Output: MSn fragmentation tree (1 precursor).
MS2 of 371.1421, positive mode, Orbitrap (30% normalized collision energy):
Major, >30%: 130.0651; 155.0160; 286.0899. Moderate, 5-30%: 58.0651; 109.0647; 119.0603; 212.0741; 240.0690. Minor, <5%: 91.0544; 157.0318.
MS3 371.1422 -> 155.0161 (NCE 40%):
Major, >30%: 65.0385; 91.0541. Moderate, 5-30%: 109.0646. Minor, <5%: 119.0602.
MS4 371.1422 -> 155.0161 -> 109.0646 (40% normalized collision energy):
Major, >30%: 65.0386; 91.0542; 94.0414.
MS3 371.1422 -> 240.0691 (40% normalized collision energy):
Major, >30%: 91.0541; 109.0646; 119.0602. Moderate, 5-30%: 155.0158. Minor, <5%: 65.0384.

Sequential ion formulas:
C20H23N2O3S+ -(C13H16N2O)-> C7H7O2S+
C20H23N2O3S+ -(C9H9N)-> C11H14NO3S+
Fragmented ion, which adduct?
[M+H]+
Based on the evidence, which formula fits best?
C20H22N2O3S
SMILES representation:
Cc1ccc(S(=O)(=O)N2Cc3ccccc3CC2C(=O)N2CCC2)cc1
